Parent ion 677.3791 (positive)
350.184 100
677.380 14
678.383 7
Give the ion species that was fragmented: [2M+Na]+
What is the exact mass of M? 327.1947
Elemental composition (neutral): C19H25N3O2
Main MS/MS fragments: 350.184 C19H25N3NaO2+
MS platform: Bruker timsTOF Pro 2
CE: 20 eV
Collision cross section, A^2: 269.3
